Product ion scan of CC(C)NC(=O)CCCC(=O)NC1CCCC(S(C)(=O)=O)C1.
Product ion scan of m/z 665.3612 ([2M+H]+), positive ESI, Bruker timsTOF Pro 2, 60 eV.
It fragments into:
above 30% of base peak | 114.055 [C5H8NO2+]; 156.103 [C8H14NO2+]; 274.111 [C12H20NO4S+]
5-30% | 81.070 [C6H9+]; 86.059 [C4H8NO+]; 128.110
below 5% | 81.000 [CH5O2S+]; 155.117 [C8H15N2O+]; 161.060; 333.184 [C15H29N2O4S+]
